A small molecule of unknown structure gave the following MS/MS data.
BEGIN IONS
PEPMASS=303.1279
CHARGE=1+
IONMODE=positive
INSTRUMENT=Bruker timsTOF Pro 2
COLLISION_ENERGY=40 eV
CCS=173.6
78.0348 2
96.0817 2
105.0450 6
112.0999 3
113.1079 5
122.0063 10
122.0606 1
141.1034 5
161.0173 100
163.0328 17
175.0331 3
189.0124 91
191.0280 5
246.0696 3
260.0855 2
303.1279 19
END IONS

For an [M+H]+ ion, the uncharged species has mass 303.1279 - 1.0073 = 302.1206 Da.
At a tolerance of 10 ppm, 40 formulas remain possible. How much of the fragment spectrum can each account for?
C7H20ClFN8S +0.7 ppm, 48%
C9H17F3N4O4 +1.4 ppm, 88%
C15H18N4OS +1.6 ppm, 95%
C14H20ClFN2O2 +2.9 ppm, 91%
C8H15FN10S +6.7 ppm, 56%
The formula C15H18N4OS best accounts for the observed fragments, at +1.6 ppm and RDBE 9.
Product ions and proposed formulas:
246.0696 C12H12N3OS+, loss of C3H7N
191.0280 C9H7N2OS+, loss of C6H12N2
189.0124 C9H5N2OS+, loss of C6H14N2
163.0328 C8H7N2S+, loss of C7H12N2O
161.0173 C8H5N2S+, loss of C7H14N2O
141.1034 C7H13N2O+, loss of C8H6N2S
113.1079 C6H13N2+, loss of C9H6N2OS
105.0450 C6H5N2+, loss of C9H14N2OS
For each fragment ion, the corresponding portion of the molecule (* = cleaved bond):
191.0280 *C(=O)c1cnc(-c2ccccn2)s1
189.0124 *C(=O)c1cnc(-c2ccccn2)s1
163.0328 *c1cnc(-c2ccccn2)s1
161.0173 *c1cnc(-c2ccccn2)s1
These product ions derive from CC1CN(C(=O)c2cnc(-c3ccccn3)s2)CC(C)N1, molecular formula C15H18N4OS.
